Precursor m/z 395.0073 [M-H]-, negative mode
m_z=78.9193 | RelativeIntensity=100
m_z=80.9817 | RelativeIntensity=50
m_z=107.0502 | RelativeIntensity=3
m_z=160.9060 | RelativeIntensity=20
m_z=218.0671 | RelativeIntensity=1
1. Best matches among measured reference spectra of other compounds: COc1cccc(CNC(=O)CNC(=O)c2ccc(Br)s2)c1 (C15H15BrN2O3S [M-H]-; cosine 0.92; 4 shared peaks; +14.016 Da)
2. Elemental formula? C16H17BrN2O3S
3. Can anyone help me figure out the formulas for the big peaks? 160.9060 C4H2BrS-; 107.0502 C7H7O-; 80.9817 C4HS-; 78.9193 Br-
4. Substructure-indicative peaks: 78.9193 = bromide
5. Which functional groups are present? amide, methoxy, benzene ring, thiophene, aryl bromide
6. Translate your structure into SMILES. COc1cccc(CNC(=O)C(C)NC(=O)c2ccc(Br)s2)c1
7. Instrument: Bruker timsTOF Pro 2
8. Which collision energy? 60 eV
9. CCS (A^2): 181.6
